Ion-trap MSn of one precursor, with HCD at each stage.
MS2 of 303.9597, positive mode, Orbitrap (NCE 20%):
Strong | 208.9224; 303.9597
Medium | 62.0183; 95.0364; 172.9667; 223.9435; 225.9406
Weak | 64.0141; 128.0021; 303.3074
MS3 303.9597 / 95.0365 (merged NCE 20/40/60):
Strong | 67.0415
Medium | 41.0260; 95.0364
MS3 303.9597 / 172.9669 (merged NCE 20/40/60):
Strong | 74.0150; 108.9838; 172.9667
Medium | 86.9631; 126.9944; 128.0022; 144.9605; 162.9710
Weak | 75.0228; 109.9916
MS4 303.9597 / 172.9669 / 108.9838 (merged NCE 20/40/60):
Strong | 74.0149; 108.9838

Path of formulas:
C11H8Cl2NO3S+, minus C6H3Cl2O2S gives C5H5NO+
{"adduct": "[M+H]+", "formula": "C11H7Cl2NO3S", "smiles": "O=S(=O)(c1cc(Cl)ccc1Cl)n1ccccc1=O", "name": "1-[(2,5-dichlorophenyl)sulfonyl]-2(1H)-pyridinone"}
